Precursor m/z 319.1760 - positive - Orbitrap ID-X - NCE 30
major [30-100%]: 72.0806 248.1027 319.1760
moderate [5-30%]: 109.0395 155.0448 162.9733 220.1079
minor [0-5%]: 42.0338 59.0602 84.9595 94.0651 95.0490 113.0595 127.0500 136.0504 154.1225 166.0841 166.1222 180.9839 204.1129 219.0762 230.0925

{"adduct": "[M+H]+", "formula": "C16H22N4O3", "fragments": "248.1027 C12H14N3O3+, 109.0395 C5H5N2O+, 72.0806 C4H10N+", "smiles": "COc1cc(C(=O)N2CCCC(C(=O)N3CCCC3)C2)ncn1"}
